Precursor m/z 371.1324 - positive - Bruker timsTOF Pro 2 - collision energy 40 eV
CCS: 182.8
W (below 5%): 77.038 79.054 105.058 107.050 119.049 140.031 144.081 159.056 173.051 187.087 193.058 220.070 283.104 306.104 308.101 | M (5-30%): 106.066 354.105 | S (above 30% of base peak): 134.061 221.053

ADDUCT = [M+H]+
NEUTRAL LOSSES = H3N (ammonia) to 354.105
FORMULA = C19H16F2N4O2
SMILES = Cc1cn(-c2c(F)cccc2F)nc1C(=O)NCc1cccc(C(N)=O)c1
